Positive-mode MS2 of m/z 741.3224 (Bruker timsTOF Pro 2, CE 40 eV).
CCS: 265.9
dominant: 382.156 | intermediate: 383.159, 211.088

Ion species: [2M+Na]+. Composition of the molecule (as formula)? C19H25N3O2S. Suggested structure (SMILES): c1c(C)cc(C)c2cc(C(=O)N3CSCC3C(=O)N(C)C(C)C)[nH]c12.
